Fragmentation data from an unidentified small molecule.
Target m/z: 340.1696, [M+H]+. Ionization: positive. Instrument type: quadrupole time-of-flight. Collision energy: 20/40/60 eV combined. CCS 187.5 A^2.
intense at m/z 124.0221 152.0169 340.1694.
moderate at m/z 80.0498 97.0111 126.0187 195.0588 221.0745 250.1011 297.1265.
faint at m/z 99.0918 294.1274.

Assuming [M+H]+, subtracting the adduct gives 340.1696 - 1.0073 = 339.1623 Da for the neutral.
42 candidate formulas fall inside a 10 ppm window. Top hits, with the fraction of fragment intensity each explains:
C16H25N3O3S +1.9 ppm, 100%
C10H26N7O2PS +5.0 ppm, 66%
C14H22FN7S -5.4 ppm, 64%
C9H22FN9O2S +6.5 ppm, 66%
Best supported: C16H25N3O3S, mass error +1.9 ppm, RDBE 6.
Top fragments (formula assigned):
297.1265 C14H21N2O3S+, loss of C2H5N
250.1011 C12H16N3OS+, loss of C4H10O2
221.0745 C11H13N2OS+, loss of C5H13NO2
195.0588 C9H11N2OS+, loss of C7H15NO2
152.0169 C7H6NOS+, loss of C9H20N2O2
124.0221 C6H6NS+, loss of C10H20N2O3
80.0498 C5H6N+, loss of C11H20N2O3S
Fragment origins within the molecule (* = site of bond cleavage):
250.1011 *CN1CCN(C(=O)c2cnc(C3CC3)s2)CC1
221.0745 *CCN(CC*)C(=O)c1cnc(C2CC2)s1
152.0169 *C(=O)c1cnc(C2CC2)s1
124.0221 *c1cnc(C2CC2)s1
Formula C16H25N3O3S - structure CCOCC(O)CN1CCN(C(=O)c2cnc(C3CC3)s2)CC1.
